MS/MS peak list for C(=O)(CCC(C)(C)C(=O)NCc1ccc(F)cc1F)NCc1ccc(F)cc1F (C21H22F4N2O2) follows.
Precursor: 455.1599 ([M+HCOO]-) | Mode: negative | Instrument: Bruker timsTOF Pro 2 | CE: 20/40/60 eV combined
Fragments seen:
abundant, above 30% of base peak	409.1545 [C21H21F4N2O2-]
less abundant, 5-30%	149.0282 [C8H4FNO-] 176.0521 [C10H7FNO-] 245.1109 265.1166 389.1483 [C21H20F3N2O2-]
low abundance, below 5%	120.0257 [C7H3FN-] 125.0410 138.0364 218.0989 [C13H13FNO-] 220.1149 369.1417 [C21H19F2N2O2-]
